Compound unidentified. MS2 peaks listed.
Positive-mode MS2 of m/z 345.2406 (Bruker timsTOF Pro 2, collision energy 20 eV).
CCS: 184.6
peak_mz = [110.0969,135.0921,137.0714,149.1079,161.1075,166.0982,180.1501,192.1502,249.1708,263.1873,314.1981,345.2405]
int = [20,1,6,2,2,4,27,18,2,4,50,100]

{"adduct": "[M+H]+", "neutral_mass": "344.2325", "precursor_ion": "C18H29N6O+", "neutral_losses": "CH5N (methylamine) to 314.1981", "formula": "C18H28N6O", "smiles": "CC(C)n1ccc(C(=O)NCC2CCCN(C)C2c2ccnn2C)n1"}
